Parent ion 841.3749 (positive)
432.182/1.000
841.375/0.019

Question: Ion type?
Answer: [2M+Na]+
Question: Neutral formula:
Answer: C19H25F2N5O3
Question: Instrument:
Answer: Bruker timsTOF Pro 2
Question: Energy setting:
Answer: 20 eV
Question: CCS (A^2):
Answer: 277.4
